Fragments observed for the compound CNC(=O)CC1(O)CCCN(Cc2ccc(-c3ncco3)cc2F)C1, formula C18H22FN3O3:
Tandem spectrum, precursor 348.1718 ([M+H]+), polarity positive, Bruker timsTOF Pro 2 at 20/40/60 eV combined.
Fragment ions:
+++ [> 30 %]: 148.0561 176.0515 330.1622 348.1730
++ [5–30 %]: 101.0392 121.0453 271.1250
